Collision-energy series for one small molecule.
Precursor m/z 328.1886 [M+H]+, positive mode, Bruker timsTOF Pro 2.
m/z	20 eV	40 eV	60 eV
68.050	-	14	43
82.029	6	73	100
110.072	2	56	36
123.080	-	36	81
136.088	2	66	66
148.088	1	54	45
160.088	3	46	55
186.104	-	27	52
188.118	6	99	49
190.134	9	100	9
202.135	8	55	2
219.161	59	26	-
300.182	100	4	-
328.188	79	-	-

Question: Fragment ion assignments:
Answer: 219.161 C12H19N4+, 202.135 C12H16N3+, 190.134 C11H16N3+, 188.118 C11H14N3+, 186.104 C11H12N3+, 160.088 C9H10N3+, 148.088 C8H10N3+, 136.088 C7H10N3+
Question: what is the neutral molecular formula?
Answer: C16H21N7O
Question: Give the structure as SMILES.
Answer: Cn1nncc1C(=O)N1CC(c2nc(C3CC3)n[nH]2)C(C2CC2)C1
